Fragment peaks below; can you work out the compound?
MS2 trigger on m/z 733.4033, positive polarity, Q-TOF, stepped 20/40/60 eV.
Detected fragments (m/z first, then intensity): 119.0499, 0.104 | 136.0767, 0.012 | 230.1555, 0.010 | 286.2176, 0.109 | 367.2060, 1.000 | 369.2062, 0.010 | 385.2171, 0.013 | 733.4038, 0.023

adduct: [2M+H]+
precursor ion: C38H61N4O6S2+
formula: C19H30N2O3S
groups: amide, sulfonamide, benzene ring
smiles: c1ccc(CS(N)(=O)=O)cc1C(=O)NCC1CCC(C(C)(C)C)CC1
